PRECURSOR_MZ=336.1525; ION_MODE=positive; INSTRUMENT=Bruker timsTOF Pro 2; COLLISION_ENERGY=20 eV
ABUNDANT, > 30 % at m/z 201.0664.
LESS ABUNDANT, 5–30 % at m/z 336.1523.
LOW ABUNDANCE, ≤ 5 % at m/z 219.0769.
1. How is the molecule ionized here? [M+H]+
2. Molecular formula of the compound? C17H19F2N3O2
3. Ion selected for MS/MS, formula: C17H20F2N3O2+
4. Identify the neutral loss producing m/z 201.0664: C6H11F2N
5. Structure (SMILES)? Cc1ccc(-n2[nH]c(C(=O)NC3(C(F)F)CCCC3)cc2=O)cc1
